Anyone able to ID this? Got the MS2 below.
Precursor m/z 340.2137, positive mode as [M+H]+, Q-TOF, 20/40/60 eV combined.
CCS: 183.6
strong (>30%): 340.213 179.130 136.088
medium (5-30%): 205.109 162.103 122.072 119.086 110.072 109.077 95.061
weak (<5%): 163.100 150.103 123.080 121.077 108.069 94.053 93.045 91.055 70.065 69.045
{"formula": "C19H25N5O", "smiles": "Cc1ccc(CCNC(=O)N2CCN(c3ccnc(C)n3)CC2)cc1"}
